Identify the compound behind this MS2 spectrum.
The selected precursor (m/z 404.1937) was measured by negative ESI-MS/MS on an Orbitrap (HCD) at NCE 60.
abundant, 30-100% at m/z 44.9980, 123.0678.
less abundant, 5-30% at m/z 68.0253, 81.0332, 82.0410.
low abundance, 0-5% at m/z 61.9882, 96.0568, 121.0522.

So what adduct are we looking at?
[M+HCOO]-
Which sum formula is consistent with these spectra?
C18H25N5O3
Which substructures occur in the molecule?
methoxy; urea; benzene ring
2D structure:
COc1ccc(CC(C)CNC(=O)N2CCn3cnnc3C2)cc1OC
